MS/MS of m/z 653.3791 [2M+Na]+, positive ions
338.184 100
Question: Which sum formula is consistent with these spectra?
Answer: C18H25N3O2
Question: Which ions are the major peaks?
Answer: 338.184 C18H25N3NaO2+
Question: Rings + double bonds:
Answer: 8
Question: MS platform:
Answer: Bruker timsTOF Pro 2
Question: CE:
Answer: 60 eV
Question: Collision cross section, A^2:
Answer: 256.2
